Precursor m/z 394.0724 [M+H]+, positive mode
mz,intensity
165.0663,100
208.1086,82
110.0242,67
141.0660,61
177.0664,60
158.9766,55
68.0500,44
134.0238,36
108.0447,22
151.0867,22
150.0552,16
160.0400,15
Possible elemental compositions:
C18H17Cl2N3O3 (+1.1 ppm), C22H8FN5O2 (-2.7 ppm), C15H17ClFNO8 (+6.2 ppm), C14H15N7O3S2 (-6.8 ppm); 178 CHNOPSFCl formulas within 10 ppm
Candidate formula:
C18H17Cl2N3O3
Candidate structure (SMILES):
CNC(=O)c1ncoc1C1C2CC1N(C(=O)Cc1ccc(Cl)cc1Cl)C2
Instrument:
Bruker timsTOF Pro 2
CE:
40 eV
CCS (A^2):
178.9
